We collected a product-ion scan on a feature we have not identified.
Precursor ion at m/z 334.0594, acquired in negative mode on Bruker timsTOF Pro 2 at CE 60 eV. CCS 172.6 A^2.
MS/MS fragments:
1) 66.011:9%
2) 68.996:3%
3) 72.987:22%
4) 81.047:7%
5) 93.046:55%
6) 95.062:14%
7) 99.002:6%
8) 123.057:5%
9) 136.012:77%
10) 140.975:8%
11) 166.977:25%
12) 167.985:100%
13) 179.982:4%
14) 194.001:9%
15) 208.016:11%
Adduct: [M-H]-
Precursor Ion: C11H11F3N5O2S-
Fragments: 208.016 C6H5F3N3S-, 194.001 C5H3F3N3S-, 167.985 C3HF3N3S-, 95.062 C5H7N2-, 93.046 C5H5N2-
Formula: C11H12F3N5O2S
Rdbe: 7
Smiles: Cc1noc(C2CCC(CNc3nc(C(F)(F)F)ns3)O2)n1
